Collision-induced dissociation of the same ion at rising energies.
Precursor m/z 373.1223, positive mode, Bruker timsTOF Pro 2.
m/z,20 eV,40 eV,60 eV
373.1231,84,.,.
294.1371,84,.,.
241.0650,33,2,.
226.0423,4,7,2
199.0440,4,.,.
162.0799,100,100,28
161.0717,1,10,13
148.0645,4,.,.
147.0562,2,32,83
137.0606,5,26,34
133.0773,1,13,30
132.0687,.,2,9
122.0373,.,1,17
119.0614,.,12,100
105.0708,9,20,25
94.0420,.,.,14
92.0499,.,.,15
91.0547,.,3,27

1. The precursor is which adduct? [M+H]+
2. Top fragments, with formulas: 294.1371 C18H18N2O2+, 162.0799 C9H10N2O+, 161.0717 C9H9N2O+, 105.0708 C8H9+, 91.0547 C7H7+
3. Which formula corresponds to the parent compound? C19H20N2O4S
4. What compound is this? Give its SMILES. COc1cc(Cc2noc(CCc3ccccc3)n2)ccc1S(C)(=O)=O
